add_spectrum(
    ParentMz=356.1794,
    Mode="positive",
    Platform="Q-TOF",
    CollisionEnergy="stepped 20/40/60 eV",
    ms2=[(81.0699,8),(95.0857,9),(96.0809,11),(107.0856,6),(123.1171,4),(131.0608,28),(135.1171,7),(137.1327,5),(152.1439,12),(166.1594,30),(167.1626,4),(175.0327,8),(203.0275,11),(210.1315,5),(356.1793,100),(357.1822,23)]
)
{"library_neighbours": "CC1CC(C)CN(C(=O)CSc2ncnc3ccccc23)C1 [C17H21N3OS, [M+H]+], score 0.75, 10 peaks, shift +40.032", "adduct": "[M+H]+", "formula": "C20H25N3OS", "fragments": "203.0275 C10H7N2OS+; 166.1594 C11H20N+; 152.1439 C10H18N+; 131.0608 C8H7N2+; 96.0809 C6H10N+", "smiles": "CC1(C)CC2CC(C)(CN2C(=O)CSc2ncnc3ccccc23)C1", "name": "2-(quinazolin-4-ylsulfanyl)-1-{1,3,3-trimethyl-6-azabicyclo[3.2.1]octan-6-yl}ethan-1-one"}
